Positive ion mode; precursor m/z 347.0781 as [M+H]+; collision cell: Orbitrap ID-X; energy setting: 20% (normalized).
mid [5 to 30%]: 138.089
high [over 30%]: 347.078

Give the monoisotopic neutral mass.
346.0711
Assigned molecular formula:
C13H13F3N4O2S
Can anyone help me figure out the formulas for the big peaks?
138.089 C6H10N4+
Assigned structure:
CN(C)c1ncc(NS(=O)(=O)c2cccc(C(F)(F)F)c2)cn1
